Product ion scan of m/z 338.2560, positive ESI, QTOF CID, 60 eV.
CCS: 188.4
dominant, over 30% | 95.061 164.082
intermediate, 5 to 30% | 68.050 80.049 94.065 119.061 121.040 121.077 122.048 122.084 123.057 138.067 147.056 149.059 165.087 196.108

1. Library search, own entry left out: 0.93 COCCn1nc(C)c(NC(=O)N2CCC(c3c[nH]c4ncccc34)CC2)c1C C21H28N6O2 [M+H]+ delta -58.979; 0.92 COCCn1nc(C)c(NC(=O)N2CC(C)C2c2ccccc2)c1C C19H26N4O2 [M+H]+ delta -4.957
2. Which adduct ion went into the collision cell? [M+H]+
3. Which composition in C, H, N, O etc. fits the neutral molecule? C17H31N5O2
4. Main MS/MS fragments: 164.082 C8H10N3O+, 95.061 C5H7N2+, 80.049 C5H6N+
5. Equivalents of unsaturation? 5
6. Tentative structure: COCCn1nc(C)c(NC(=O)N2CCN(C)CC2C(C)C)c1C
